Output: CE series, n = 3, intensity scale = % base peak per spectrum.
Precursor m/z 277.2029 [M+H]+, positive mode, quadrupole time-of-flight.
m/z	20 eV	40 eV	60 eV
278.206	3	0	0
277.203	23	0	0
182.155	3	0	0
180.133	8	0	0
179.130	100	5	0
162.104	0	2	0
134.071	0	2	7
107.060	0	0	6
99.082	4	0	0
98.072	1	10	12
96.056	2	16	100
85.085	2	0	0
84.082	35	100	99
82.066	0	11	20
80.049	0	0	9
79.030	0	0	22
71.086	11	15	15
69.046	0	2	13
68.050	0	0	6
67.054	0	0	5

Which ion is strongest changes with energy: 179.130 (C9H15N4+) at the low end, 96.056 (C4H6N3+) at the high end.
FRAGMENTS: 179.130 C9H15N4+; 96.056 C4H6N3+; 84.082 C5H10N+; 82.066 C5H8N+; 79.030 C4H3N2+; 71.086 C5H11+
FORMULA: C15H24N4O
SMILES: CCC(CC)C(=O)N1CCC(Nc2cnccn2)CC1
